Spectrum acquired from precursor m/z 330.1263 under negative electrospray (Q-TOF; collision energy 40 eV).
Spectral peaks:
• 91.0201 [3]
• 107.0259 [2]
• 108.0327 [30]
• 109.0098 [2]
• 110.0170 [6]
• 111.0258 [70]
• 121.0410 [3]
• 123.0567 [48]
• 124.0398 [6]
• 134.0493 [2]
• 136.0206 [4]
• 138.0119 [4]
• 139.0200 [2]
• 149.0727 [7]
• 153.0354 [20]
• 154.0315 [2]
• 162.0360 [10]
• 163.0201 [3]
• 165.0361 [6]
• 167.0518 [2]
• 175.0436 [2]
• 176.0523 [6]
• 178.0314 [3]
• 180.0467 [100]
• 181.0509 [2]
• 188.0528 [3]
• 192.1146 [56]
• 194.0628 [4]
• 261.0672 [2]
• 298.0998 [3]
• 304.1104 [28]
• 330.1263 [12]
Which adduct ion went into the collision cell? [M-H]-. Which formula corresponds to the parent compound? C17H18FN3O3. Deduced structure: COc1ccnc(N2CCN(C(=O)c3ccc(F)cc3O)CC2)c1. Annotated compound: 5-fluoro-2-[4-(4-methoxypyridin-2-yl)piperazine-1-carbonyl]phenol.
